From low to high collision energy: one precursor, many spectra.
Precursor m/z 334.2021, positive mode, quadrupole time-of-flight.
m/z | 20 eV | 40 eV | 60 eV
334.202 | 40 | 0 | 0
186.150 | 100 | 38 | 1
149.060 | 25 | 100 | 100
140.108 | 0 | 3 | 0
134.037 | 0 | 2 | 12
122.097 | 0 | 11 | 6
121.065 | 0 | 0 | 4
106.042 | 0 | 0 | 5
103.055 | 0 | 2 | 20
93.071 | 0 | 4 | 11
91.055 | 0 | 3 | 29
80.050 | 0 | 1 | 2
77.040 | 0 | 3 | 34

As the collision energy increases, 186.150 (C10H20NO2+) gives way to 149.060 (C9H9O2+) as the dominant ion.
{"adduct": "[M+H]+", "fragments": "186.150 C10H20NO2+, 149.060 C9H9O2+, 134.037 C8H6O2+, 122.097 C8H12N+, 103.055 C8H7+, 93.071 C7H9+, 91.055 C7H7+, 77.040 C6H5+", "formula": "C19H27NO4", "smiles": "CCOC1CC(O)C12CCN(C(=O)c1ccc(CC)cc1O)CC2"}
